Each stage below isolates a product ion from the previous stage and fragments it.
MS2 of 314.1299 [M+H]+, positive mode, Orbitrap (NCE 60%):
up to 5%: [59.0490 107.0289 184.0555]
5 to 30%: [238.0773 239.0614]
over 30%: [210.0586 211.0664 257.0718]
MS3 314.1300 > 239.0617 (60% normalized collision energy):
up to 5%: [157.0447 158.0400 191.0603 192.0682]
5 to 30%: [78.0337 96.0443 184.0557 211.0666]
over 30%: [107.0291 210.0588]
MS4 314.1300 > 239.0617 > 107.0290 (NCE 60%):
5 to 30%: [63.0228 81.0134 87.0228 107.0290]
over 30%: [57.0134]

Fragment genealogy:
C17H17FN3O2+ -(C3H9NO)-> C14H8FN2O+
Which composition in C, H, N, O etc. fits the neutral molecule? C17H16FN3O2. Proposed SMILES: COCCNC(=O)c1nc2ccccn2c1-c1ccc(F)cc1.
